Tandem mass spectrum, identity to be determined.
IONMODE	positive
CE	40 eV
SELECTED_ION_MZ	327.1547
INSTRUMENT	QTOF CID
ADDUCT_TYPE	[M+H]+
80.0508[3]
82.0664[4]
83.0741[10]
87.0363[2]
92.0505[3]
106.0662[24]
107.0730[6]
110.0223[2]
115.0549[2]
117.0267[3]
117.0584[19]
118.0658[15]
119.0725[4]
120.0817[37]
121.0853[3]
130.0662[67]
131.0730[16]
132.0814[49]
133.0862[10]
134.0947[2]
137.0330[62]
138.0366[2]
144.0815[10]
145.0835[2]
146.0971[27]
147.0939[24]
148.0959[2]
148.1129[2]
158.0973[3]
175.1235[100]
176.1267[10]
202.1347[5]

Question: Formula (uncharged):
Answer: C14H17F3N6
Question: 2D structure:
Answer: FC(F)(F)Cn1nnnc1CN1CCCC(c2ccncc2)C1
